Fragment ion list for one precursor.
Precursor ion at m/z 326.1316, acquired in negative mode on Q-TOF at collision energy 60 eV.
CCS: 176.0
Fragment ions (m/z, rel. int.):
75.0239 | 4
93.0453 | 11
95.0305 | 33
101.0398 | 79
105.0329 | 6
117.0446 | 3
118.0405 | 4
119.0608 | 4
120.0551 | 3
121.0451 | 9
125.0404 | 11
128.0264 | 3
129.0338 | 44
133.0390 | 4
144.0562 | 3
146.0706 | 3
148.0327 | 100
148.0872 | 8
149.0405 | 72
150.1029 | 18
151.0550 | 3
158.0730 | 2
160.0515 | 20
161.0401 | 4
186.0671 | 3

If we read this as [M-H]-, the neutral should be 326.1316 + 1.0073 = 327.1389 Da.
Even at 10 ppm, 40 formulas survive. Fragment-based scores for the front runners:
C11H18FN9S -0.3 ppm, 100%
C18H18FN3O2 +1.7 ppm, 100%
C14H14FN9 +10.0 ppm, 100%
Spectrum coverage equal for C18H18FN3O2 and C14H14FN9. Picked C18H18FN3O2, +1.7 ppm, RDBE 11.
Main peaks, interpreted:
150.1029 C8H12N3-, loss of C10H5FO2
149.0405 C9H6FO-, loss of C9H11N3O
148.0872 C8H10N3-, loss of C10H7FO2
129.0338 C9H5O-, loss of C9H12FN3O
121.0451 C8H6F-, loss of C10H11N3O2
101.0398 C8H5-, loss of C10H12FN3O2
93.0453 C5H5N2-, loss of C13H12FNO2
Formula C18H18FN3O2 - structure Cc1ccc(F)c2oc(C(=O)N3CCCC(c4ncc[nH]4)C3)cc12.
